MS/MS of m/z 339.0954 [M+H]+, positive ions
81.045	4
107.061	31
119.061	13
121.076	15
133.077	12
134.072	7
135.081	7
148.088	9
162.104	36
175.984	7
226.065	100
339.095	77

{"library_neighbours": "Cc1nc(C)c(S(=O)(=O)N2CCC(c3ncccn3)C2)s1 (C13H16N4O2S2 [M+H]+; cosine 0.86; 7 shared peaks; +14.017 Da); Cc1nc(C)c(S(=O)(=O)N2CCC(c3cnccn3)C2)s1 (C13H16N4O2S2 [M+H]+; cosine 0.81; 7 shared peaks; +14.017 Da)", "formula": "C14H18N4O2S2", "precursor_ion": "C14H19N4O2S2+", "groups": "sulfonamide, piperidine, thiazole, pyrimidine", "smiles": "n1c(C)sc(S(=O)(=O)N2CCC(c3ncccn3)CC2)c1C", "instrument": "Bruker timsTOF Pro 2", "collision_energy": "20/40/60 eV combined", "ccs": "172.9"}
